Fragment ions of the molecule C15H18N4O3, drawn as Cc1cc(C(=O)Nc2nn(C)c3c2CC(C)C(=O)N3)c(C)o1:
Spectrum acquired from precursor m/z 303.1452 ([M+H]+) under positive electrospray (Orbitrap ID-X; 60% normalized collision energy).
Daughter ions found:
43.018 : 11 (C2H3O+), 53.038 : 10 (C4H5+), 81.033 : 20 (C5H5O+), 95.049 : 3 (C6H7O+), 123.044 : 100 (C7H7O2+), 181.108 : 3 (C8H13N4O+)
